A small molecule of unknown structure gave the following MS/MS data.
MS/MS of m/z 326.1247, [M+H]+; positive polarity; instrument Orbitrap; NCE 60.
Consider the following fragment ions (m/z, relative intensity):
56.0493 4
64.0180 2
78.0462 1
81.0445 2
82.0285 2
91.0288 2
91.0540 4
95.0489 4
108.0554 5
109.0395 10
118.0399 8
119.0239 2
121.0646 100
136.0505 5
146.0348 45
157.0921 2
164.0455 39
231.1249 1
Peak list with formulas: 146.0348 C7H4N3O+, 121.0646 C8H9O+, 118.0399 C6H4N3+, 95.0489 C6H7O+, 91.0540 C7H7+. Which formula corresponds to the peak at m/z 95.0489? C6H7O+. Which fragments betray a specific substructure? 121.0646 = methoxybenzyl, 91.0540 = benzyl/tropylium. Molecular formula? C16H15N5O3. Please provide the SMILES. C(=O)(NCc1ccc(OC)cc1)c1ccnc2c(C(N)=O)cnn12.
